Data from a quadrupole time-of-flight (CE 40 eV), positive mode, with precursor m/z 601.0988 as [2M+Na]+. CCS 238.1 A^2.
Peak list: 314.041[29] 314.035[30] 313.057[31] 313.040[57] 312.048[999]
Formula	C10H15N3O3S2
Precursor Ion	C20H30N6NaO6S4+
